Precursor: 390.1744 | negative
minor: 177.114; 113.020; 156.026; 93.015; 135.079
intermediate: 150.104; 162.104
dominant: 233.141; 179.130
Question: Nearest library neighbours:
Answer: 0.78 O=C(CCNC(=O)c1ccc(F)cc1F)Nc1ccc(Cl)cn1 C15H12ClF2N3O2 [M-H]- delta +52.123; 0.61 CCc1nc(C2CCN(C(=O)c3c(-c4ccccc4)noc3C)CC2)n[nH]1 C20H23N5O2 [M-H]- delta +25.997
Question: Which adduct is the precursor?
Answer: [M-H]-
Question: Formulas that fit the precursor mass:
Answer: C19H23F2N5O2 (-0.8 ppm), C14H23F6N5O (+2.5 ppm), C19H28F3NO2S (+6.1 ppm); 77 CHNOPSFCl formulas within 10 ppm
Question: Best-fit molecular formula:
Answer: C19H23F2N5O2
Question: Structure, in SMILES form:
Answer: CCc1nc(C2CCN(C(=O)CCNC(=O)c3ccc(F)cc3F)CC2)n[nH]1
Question: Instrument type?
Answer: Bruker timsTOF Pro 2
Question: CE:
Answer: 40 eV
Question: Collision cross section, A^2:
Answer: 187.4
